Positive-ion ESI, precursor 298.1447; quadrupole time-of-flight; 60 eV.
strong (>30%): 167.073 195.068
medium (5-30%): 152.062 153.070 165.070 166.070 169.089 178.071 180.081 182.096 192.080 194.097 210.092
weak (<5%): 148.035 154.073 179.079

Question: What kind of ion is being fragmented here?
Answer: [M+H]+
Question: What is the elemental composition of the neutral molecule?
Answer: C18H19NO3
Question: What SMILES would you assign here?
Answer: COC(=O)CCC(=O)N(C)c1ccccc1-c1ccccc1
